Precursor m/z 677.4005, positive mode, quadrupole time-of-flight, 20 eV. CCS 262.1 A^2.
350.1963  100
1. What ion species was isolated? [2M+Na]+
2. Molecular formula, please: C18H25N5O
3. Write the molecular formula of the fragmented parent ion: C36H50N10NaO2+
4. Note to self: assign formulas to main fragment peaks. 350.1963 C18H25N5NaO+
